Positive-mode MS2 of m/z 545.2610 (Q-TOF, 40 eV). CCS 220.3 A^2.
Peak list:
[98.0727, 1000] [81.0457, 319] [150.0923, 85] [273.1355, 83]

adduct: [2M+H]+
formula: C14H16N4O2
smiles: c1cccc2c1C(NC(=O)NCc1cc[nH]n1)C(O)C2
